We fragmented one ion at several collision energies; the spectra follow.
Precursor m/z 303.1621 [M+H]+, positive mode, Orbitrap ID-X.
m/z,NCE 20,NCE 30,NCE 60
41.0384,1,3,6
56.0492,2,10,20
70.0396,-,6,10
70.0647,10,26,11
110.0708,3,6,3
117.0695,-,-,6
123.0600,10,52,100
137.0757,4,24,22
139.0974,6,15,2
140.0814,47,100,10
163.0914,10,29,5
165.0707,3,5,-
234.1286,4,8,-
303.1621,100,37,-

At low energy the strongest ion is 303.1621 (C16H20FN4O+), but at high energy 123.0600 (C8H8F+) outgrows it.
Annotated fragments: 139.0974 C6H11N4+, 137.0757 C9H10F+, 123.0600 C8H8F+, 70.0647 C4H8N+, 70.0396 C2H4N3+, 56.0492 C3H6N+
What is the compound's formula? C16H19FN4O
Compound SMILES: c1c(CCC(=O)N2CC(Cn3ccnn3)C2)ccc(F)c1C
